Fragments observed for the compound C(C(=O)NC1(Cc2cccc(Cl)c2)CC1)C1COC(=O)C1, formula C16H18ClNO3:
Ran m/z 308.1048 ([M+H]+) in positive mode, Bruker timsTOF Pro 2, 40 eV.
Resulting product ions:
small peaks, ≤ 5 %: 163.0321 / 153.0319 / 115.0608 / 99.0443 / 89.0397 / 85.0287
mid-size peaks, 5–30 %: 165.0468 / 154.0405 / 140.0259 / 128.0632 / 115.0554 / 109.0296 / 81.0347
big peaks, > 30 %: 182.0744 / 130.0774 / 129.0702 / 125.0156
Ion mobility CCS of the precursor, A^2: 167.4
